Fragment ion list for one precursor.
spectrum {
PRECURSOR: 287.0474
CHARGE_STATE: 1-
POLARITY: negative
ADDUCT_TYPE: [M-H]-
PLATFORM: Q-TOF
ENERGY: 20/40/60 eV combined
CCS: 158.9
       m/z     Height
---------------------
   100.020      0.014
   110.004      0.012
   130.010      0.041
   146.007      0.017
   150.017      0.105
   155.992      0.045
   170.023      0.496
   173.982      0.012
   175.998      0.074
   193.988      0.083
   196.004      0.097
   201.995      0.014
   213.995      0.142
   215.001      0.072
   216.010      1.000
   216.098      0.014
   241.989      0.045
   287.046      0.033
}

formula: C12H11F3N2OS
smiles: C(C)NC(=O)CSc1ccc(C#N)c(C(F)(F)F)c1
